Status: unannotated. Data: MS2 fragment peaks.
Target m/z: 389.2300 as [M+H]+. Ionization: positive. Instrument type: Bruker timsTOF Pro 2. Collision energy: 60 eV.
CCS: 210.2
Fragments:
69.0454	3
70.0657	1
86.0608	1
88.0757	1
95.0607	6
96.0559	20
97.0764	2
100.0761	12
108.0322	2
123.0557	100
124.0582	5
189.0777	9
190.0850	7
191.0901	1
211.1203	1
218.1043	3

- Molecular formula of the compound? C19H28N6O3
- Structure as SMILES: CCc1c(C(=O)Nc2cnn(CC(=O)N3CCOCC3)c2)cnn1C(C)(C)C
